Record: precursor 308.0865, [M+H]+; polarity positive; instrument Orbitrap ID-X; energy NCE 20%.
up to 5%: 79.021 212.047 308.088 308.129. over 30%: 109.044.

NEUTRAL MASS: 307.0791
FRAGMENTS: 109.044 C7H6F+
DIAGNOSTIC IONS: 109.044 = fluorobenzyl
FORMULA: C14H14FN3O2S
GROUPS: amide, benzene ring, thiazole, aryl fluoride
SMILES: CCNC(=O)c1nc(C(=O)NCc2ccccc2F)cs1
